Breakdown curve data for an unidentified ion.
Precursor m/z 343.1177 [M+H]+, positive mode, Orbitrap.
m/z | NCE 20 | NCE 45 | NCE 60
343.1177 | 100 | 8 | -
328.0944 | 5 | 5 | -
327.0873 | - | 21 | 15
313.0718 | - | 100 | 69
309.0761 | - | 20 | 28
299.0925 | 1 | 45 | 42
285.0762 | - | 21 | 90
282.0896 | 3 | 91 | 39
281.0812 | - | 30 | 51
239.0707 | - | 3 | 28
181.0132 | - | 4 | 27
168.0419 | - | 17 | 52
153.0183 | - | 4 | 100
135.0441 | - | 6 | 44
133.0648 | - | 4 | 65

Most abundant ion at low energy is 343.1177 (C19H19O6+); at high energy it is 153.0183 (C7H5O4+).
Question: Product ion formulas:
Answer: 327.0873 C18H15O6+, 313.0718 C17H13O6+, 309.0761 C18H13O5+, 299.0925 C17H15O5+, 285.0762 C16H13O5+, 282.0896 C17H14O4+, 281.0812 C17H13O4+, 153.0183 C7H5O4+
Question: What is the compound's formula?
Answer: C19H18O6
Question: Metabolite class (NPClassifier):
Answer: Shikimates and Phenylpropanoids; Flavonoids
Question: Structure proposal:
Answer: COc1ccc(-c2cc(=O)c3c(OC)c(OC)c(OC)cc3o2)cc1
Question: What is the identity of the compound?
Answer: Scutellarein tetramethyl ether
